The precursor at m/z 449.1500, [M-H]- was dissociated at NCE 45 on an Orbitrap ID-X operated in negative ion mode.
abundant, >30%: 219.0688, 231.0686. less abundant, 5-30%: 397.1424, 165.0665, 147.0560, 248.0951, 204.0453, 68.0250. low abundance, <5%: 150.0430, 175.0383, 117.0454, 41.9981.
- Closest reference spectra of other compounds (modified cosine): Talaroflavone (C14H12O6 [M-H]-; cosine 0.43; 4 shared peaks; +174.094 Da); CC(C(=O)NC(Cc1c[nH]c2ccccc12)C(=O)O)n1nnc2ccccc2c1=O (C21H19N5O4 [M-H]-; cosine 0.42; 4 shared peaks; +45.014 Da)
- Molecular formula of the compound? C23H23ClN6O2
- What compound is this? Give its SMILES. COc1ccc(-n2nccn2)c(C(=O)N2CCCC2(C)c2nc3c(C)c(Cl)ccc3[nH]2)c1
- Record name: Nemorexant
